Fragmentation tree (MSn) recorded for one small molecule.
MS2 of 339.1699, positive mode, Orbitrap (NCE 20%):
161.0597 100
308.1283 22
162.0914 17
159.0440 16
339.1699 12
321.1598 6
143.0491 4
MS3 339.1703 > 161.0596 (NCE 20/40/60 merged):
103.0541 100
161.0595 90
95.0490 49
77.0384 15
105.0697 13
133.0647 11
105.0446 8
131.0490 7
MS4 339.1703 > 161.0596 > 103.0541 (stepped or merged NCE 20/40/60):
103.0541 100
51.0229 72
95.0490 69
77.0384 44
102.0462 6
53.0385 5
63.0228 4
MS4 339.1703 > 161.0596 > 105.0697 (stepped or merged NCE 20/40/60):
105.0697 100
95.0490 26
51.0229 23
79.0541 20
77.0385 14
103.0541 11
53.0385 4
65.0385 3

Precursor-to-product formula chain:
C20H23N2O3+ -(C10H14N2O)-> C10H9O2+ -(C2H2O2)-> C8H7+
C20H23N2O3+ -(C10H14N2O)-> C10H9O2+ -(C2O2)-> C8H9+
{"adduct": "[M+H]+", "formula": "C20H22N2O3", "smiles": "CNC(=O)c1cccc(CCNC(=O)c2cccc3c2CCOC3)c1"}
